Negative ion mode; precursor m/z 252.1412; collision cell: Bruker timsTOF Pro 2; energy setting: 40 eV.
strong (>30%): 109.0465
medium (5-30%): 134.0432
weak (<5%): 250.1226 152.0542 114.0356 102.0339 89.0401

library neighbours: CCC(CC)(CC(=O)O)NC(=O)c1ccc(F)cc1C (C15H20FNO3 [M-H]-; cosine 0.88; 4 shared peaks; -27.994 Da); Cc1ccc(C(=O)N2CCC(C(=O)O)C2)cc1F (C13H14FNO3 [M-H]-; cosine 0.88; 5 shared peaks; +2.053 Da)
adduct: [M-H]-
neutral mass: 253.1478
formula: C14H20FNO2
precursor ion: C14H19FNO2-
fragments: 152.0542 C8H7FNO-, 134.0432 C8H5FN-, 109.0465 C7H6F-
smiles: CCCC(C)(CO)NC(=O)c1ccc(F)cc1C
